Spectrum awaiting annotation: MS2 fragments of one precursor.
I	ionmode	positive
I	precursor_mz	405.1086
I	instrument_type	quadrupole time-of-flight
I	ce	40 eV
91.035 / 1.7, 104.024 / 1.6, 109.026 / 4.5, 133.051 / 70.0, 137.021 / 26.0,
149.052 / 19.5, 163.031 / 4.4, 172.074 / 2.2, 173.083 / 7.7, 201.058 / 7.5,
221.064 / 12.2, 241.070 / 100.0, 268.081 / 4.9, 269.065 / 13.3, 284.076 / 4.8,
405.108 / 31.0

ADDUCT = [M+H]+
NEUTRAL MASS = 404.1009
PRECURSOR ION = C18H13F4N6O+
FRAGMENTS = 284.076 C11H9F3N5O+; 269.065 C11H8F3N4O+; 268.081 C11H9F3N5+; 163.031 C8H4FN2O+; 133.051 C6H5N4+; 109.026 C4H4F3+
FORMULA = C18H12F4N6O
RDBE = 14
GROUPS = aniline nitrogen, nitrile, benzene ring, pyrrolidine, pyrimidine, trifluoromethyl, aryl fluoride
SMILES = N#Cc1nccc(N2CCC(c3nc(-c4cccc(F)c4)no3)(C(F)(F)F)C2)n1
